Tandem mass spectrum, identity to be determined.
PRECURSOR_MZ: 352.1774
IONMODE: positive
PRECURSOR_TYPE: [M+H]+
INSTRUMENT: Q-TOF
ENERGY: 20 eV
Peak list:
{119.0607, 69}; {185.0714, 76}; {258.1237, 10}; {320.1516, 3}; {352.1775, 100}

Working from [M+H]+: M = 352.1774 - 1.0073 = 351.1701 Da.
Mass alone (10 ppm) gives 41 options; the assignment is C19H21N5O2, error +1.7 ppm, RDBE 12.
Fragments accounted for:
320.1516 C18H18N5O+, loss of methanol (CH4O)
258.1237 C14H16N3O2+, loss of C5H6N2
185.0714 C11H9N2O+, loss of C8H13N3O
119.0607 C7H7N2+, loss of C12H15N3O2
Candidate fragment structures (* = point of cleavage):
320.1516 *C1CC(c2ncc[nH]2)N(C(=O)c2ccc(-n3ccc(C)n3)cc2)C1
258.1237 *C(CN(*)C(=O)c1ccc(-n2ccc(C)n2)cc1)OC
185.0714 *C(=O)c1ccc(-n2ccc(C)n2)cc1
Hence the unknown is COC1CC(c2ncc[nH]2)N(C(=O)c2ccc(-n3ccc(C)n3)cc2)C1, corresponding to C19H21N5O2.
